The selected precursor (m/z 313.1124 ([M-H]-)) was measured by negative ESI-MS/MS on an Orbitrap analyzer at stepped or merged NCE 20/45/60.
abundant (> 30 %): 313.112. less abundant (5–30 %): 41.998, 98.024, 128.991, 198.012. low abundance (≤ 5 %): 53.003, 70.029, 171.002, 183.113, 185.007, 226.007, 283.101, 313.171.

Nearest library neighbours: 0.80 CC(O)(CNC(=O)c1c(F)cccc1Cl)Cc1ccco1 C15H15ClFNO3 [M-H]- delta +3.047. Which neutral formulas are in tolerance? C15H20ClFN2O2 (-0.2 ppm), C10H21Cl2FN6 (+2.5 ppm), C18H19ClN2O (+3.5 ppm); 20 CHNOPSFCl formulas within 5 ppm. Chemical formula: C15H20ClFN2O2. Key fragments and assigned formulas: 183.113 C9H15N2O2-, 128.991 C6H3ClF-, 98.024 C4H4NO2-, 70.029 C3H4NO-, 41.998 CNO-. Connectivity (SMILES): O=C(NC(CO)CN1CCCCC1)c1cc(F)cc(Cl)c1.
